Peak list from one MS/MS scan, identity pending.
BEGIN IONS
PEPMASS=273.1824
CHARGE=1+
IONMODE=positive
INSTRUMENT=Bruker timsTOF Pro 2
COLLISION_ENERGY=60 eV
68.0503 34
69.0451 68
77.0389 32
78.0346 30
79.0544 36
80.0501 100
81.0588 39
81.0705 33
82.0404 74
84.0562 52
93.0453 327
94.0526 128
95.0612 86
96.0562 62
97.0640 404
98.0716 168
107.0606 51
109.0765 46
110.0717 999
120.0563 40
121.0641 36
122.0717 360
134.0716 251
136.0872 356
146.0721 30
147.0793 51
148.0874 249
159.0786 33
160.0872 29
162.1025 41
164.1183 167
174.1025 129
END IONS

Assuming [M+H]+, what neutral mass results? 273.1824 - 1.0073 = 272.1751 Da.
10 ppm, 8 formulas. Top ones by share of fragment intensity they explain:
C14H20N6 +0.7 ppm, 99%
C11H21FN6O -3.5 ppm, 82%
C13H24N2O4 +5.6 ppm, 14%
C13H25ClN4 -6.1 ppm, 50%
With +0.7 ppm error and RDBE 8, C14H20N6 fits the fragments better than the alternatives.
Candidate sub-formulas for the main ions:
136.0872 C7H10N3+, loss of C7H11N3
122.0717 C6H8N3+, loss of C8H13N3
110.0717 C5H8N3+, loss of C9H13N3
97.0640 C4H7N3+, loss of C10H14N3
93.0453 C5H5N2+, loss of C9H16N4
Here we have 4-methyl-2-{4-[(4-methyl-4H-1,2,4-triazol-3-yl)methyl]piperidin-1-yl}pyrimidine, C14H20N6, whose SMILES is C(c1nncn1C)C1CCN(c2nccc(C)n2)CC1.
